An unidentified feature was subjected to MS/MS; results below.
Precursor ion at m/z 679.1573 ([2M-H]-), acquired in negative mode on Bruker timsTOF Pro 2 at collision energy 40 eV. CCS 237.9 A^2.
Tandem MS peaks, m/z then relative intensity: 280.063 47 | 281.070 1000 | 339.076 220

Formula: C15H17ClN2O5
Smiles: O=C(O)COc1ccc(NC(=O)CN2CCCCC2=O)cc1Cl
